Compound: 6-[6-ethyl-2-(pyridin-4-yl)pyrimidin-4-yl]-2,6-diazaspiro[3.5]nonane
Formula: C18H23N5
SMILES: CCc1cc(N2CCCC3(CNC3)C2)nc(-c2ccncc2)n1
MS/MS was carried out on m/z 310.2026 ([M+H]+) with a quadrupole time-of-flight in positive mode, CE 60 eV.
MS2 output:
105.045	999
227.129	878
225.114	792
281.177	689
186.099	464
131.061	416
158.072	415
213.114	396
171.079	376
80.049	332
170.074	281
212.106	234
CCS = 181.9
